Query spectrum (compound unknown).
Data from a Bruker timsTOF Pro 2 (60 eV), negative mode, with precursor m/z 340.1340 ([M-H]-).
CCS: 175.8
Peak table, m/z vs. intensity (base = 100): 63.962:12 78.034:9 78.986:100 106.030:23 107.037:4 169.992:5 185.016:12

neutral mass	341.1409
precursor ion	C15H22N3O4S-
fragments	169.992 C6H4NO3S-; 106.030 C6H4NO-; 78.986 CH3O2S-; 78.034 C5H4N-; 63.962 O2S-
formula	C15H23N3O4S
rdbe	6
groups	aniline nitrogen, sulfonamide, urea, benzene ring
smiles	CS(=O)(=O)Nc1ccc(OCCNC(=O)NC2CCCC2)cc1
